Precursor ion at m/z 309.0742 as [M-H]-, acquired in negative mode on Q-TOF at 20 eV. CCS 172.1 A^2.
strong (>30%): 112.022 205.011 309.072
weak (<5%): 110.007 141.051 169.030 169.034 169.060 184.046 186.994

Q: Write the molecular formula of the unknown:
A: C14H18N2O2S2
Q: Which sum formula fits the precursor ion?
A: C14H17N2O2S2-
Q: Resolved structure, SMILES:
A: Cc1cnc(CCNS(=O)(=O)Cc2ccccc2C)s1
Q: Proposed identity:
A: N-[2-(5-methyl-1,3-thiazol-2-yl)ethyl]-1-(2-methylphenyl)methanesulfonamide
